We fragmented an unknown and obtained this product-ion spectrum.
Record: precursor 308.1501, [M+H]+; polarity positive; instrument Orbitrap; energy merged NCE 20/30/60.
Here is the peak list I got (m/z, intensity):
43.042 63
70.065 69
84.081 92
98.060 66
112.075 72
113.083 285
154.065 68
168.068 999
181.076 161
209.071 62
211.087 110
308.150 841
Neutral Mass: 307.1433
Precursor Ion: C17H18N5O+
Fragments: 113.083 C6H11NO+; 112.075 C6H10NO+; 98.060 C5H8NO+; 84.081 C5H10N+; 70.065 C4H8N+; 43.042 C2H5N+
Diagnostic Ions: 70.065 = pyrrolinium (proline/pyrrolidine immonium)
Formula: C17H17N5O
Smiles: O=C(Cn1cc(-c2cnc3ccccc3c2)nn1)N1CCCC1
